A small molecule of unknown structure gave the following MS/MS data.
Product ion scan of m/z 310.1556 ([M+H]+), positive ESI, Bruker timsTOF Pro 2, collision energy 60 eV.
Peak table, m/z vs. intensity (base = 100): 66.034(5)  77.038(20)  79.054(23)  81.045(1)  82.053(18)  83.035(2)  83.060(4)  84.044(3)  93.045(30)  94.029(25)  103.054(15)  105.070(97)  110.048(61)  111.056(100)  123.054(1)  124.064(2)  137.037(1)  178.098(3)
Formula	C18H19N3O2
Smiles	Cc1ccc(CC(=O)Nc2ncccc2OCCCC#N)cc1
